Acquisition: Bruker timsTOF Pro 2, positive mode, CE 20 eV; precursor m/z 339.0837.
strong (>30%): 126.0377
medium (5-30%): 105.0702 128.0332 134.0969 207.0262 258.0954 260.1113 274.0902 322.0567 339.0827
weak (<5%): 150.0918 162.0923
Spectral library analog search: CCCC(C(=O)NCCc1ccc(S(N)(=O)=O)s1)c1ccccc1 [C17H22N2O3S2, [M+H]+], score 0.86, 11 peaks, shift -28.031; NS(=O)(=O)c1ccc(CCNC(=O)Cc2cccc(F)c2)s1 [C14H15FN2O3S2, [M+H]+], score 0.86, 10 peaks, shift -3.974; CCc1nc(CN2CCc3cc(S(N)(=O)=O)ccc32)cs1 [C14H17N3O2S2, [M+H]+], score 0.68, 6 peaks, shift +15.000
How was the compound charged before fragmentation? [M+H]+
What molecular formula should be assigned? C15H18N2O3S2
Resolved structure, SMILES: Cc1ccc(CC(=O)NCCc2ccc(S(N)(=O)=O)s2)cc1
